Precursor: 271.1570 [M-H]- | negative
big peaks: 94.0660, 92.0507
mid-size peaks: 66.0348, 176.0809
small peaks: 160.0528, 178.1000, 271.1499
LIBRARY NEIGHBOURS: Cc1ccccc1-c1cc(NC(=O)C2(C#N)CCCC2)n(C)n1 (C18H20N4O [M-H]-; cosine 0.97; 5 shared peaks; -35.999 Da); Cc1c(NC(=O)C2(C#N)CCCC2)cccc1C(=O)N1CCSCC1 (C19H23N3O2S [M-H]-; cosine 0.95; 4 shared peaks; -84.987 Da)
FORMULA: C15H20N4O
FRAGMENTS: 94.0660 C6H8N-, 92.0507 C6H6N-, 66.0348 C4H4N-
SMILES: CC(C)(C)c1ncc(NC(=O)C2(C#N)CCCC2)cn1
INSTRUMENT: Bruker timsTOF Pro 2
COLLISION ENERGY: 40 eV
CCS: 174.5
